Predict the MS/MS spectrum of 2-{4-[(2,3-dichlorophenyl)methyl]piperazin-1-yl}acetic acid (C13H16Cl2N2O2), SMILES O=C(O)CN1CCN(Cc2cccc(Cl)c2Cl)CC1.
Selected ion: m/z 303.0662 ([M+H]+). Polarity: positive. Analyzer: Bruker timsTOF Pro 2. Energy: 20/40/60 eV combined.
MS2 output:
strong (>30%): 158.9767 303.0671
medium (5-30%): 83.0606 84.0684 89.0389 99.0920 123.0000 143.0815 257.0616
weak (<5%): 70.0658 97.0761 98.9995 102.0546 132.9608
